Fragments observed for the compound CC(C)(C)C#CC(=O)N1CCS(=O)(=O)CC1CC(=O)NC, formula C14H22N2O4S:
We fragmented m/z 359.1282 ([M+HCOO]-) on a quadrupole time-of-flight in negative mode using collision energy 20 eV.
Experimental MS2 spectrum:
[124.0762 [2]; 131.0171 [68]; 139.0518 [15]; 140.0714 [3]; 188.0384 [53]; 256.1008 [26]; 313.1226 [100]; 359.1281 [10]]
CCS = 181.6
